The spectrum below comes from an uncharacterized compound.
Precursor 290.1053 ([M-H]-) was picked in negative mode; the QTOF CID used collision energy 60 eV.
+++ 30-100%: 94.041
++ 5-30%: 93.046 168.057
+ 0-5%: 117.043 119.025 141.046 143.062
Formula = C16H13N5O
Smiles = c1ccc(C(=O)Nc2ccncc2)cc1Nc1cnccn1
